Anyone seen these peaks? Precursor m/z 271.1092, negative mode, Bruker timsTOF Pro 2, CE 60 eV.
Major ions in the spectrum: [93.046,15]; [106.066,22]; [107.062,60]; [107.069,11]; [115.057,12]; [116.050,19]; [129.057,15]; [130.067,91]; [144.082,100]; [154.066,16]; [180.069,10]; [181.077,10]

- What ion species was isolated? [M-H]-
- Composition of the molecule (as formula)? C15H16N2O3
- Give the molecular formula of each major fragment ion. 181.077 C12H9N2-; 180.069 C12H8N2-; 107.062 C6H7N2-; 93.046 C5H5N2-
- double_bond_equivalents: 9
- Canonical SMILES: c1ccc(-n2nccc2C2OCCC2C(=O)O)c(C)c1
- Name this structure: (2S,3S)-2-[1-(2-methylphenyl)-1H-pyrazol-5-yl]oxolane-3-carboxylic acid
